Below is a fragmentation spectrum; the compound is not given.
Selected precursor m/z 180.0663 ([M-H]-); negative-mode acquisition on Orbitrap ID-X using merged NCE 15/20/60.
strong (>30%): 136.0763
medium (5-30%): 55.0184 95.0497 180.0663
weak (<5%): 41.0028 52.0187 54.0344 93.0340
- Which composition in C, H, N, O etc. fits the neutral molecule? C9H11NO3
- Can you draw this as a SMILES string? Cc1nc(CC2CC2)oc1C(=O)O
